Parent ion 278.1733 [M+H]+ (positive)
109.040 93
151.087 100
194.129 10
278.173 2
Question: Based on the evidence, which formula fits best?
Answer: C12H19N7O
Question: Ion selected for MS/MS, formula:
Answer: C12H20N7O+
Question: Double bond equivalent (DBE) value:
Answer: 7
Question: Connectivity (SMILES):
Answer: Cc1cc(C(=O)NC(C)c2nnnn2C)nn1C(C)C
Question: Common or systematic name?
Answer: 5-methyl-N-[1-(1-methyl-1H-1,2,3,4-tetrazol-5-yl)ethyl]-1-(propan-2-yl)-1H-pyrazole-3-carboxamide
Question: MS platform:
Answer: Bruker timsTOF Pro 2
Question: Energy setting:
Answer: 20/40/60 eV combined
Question: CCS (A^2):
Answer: 170.1
